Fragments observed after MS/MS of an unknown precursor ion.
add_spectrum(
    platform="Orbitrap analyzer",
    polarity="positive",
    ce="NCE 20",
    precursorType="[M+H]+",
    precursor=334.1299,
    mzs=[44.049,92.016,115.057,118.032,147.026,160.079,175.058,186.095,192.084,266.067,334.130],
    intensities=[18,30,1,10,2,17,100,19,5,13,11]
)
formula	C18H23NOS2
smiles	CC(Cc1csc2ccccc12)NC(=O)CSC1CCCC1
